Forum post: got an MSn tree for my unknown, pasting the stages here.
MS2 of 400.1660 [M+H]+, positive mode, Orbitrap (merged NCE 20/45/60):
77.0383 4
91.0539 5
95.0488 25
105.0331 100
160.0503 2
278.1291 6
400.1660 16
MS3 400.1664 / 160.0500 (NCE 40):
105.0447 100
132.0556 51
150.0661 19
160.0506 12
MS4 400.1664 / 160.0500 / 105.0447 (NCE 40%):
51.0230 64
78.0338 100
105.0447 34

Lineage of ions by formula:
C24H22N3O3+, minus C16H16O2 gives C8H6N3O+, minus C2HNO gives C6H5N2+
Give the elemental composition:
C24H21N3O3
Identify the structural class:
Organoheterocyclic compounds / Benzimidazoles
Tentative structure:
O=C(O)c1ccc2c(c1)nc(NC(=O)c1ccccc1)n2CCCc1ccccc1
